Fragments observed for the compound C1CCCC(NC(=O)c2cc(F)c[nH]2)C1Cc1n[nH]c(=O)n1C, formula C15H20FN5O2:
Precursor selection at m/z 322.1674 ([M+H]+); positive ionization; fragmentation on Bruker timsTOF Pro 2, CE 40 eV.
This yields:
79.0546 [32];
81.0702 [250];
112.0202 [100];
112.0513 [218];
113.0591 [44];
114.0671 [127];
126.0670 [24];
194.1294 [999];
211.1558 [72]
Collision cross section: 177.8
